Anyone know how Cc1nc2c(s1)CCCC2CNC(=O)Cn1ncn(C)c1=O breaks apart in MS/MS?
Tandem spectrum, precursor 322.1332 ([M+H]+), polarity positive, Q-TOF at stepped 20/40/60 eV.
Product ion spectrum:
81.0701 5
91.0545 21
97.0110 14
112.0508 15
125.0424 25
166.0691 65
183.0959 7
322.1344 100
